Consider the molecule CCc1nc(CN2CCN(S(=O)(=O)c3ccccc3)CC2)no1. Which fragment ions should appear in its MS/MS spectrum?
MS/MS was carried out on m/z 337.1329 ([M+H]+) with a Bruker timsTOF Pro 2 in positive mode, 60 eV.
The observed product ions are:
68.050:30 C4H6N+
70.065:31 C4H8N+
77.039:55 C6H5+
82.053:18 C4H6N2+
83.060:44 C4H7N2+
96.068:9 C5H8N2+
97.076:100 C5H9N2+
CCS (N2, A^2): 178.5
